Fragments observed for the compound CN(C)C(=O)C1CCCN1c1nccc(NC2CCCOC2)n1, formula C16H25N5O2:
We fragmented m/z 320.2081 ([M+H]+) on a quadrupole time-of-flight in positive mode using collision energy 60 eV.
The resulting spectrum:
**above 30% of base peak** 163.098 [C8H11N4+] 247.156 [C13H19N4O+]
**5-30%** 67.054 [C5H7+] 85.065 [C5H9O+] 94.040 [C4H4N3+] 146.072 [C8H8N3+] 148.075 161.083 [C8H9N4+] 175.098 [C9H11N4+] 191.129 [C10H15N4+]
Ion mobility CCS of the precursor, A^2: 176.4
